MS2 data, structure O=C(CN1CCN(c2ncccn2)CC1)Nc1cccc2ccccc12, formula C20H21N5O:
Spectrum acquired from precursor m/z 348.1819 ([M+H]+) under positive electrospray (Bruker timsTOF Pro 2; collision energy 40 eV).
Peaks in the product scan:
# tall (above 30% of base peak)
122.0718 [C6H8N3+]; 148.0876 [C8H10N3+]; 177.1143 [C9H13N4+]
# medium (5-30%)
82.0653 [C5H8N+]; 96.0560 [C4H6N3+]; 120.0561 [C6H6N3+]; 146.0717 [C8H8N3+]; 162.0908
CCS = 187.8
